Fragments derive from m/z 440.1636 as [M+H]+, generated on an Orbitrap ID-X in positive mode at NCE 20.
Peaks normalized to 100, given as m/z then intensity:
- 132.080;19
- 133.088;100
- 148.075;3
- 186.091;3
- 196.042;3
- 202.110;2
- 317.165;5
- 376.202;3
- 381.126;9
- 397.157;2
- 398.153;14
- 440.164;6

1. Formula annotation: C23H25N3O4S
2. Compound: N-{3-ETHYL-4-[4-METHYL-3-(1,2,3,4-TETRAHYDROQUINOLINE-1-SULFONYL)PHENYL]-1,2-OXAZOL-5-YL}ACETAMIDE
3. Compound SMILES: CCc1noc(NC(C)=O)c1-c1ccc(C)c(S(=O)(=O)N2CCCc3ccccc32)c1
